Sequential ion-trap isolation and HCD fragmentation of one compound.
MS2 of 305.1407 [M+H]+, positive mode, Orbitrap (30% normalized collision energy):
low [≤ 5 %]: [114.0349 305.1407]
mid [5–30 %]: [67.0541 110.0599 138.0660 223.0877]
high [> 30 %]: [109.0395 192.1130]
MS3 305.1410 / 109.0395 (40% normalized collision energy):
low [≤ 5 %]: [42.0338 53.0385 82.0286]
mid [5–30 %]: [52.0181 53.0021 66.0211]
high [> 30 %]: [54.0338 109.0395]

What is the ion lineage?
C15H18FN4O2+, minus C10H13FN2O gives C5H5N2O+
1. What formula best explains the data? C15H17FN4O2
2. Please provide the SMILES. Cn1nccc1C(=O)N1CCC(COc2ccc(F)cn2)C1
